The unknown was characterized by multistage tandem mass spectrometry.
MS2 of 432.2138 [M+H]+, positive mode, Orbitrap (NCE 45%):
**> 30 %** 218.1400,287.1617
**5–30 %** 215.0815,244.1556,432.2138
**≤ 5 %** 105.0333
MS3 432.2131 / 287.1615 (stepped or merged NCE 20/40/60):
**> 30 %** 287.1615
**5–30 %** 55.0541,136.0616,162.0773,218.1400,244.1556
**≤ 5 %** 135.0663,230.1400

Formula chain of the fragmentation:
C23H26N7O2+, minus C9H7NO gives C14H19N6O+
{"formula": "C23H25N7O2", "smiles": "O=C(NCCn1ncc2c(N3CCCCCC3)ncnc21)c1cc(-c2ccccc2)on1"}
